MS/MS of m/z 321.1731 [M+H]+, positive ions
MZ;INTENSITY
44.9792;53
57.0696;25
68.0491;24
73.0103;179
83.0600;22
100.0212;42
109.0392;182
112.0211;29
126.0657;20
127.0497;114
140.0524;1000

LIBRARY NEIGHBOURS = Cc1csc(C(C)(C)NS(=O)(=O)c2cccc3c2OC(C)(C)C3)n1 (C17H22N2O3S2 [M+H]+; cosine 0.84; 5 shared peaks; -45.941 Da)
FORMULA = C16H24N4OS
SMILES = Cc1csc(C(C)(C)NC(=O)c2cc(C)n(C(C)(C)C)n2)n1
INSTRUMENT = Orbitrap ID-X
COLLISION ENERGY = 60% (normalized)
